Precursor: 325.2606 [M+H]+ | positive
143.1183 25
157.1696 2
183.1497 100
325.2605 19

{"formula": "C17H32N4O2", "fragments": "183.1497 C10H19N2O+; 143.1183 C7H15N2O+", "rdbe": "4", "smiles": "CC1(C)CC(NC(=O)NCC(=O)N2CCCCC2)CC(C)(C)N1", "instrument": "Bruker timsTOF Pro 2", "collision_energy": "20 eV", "ccs": "184.5"}
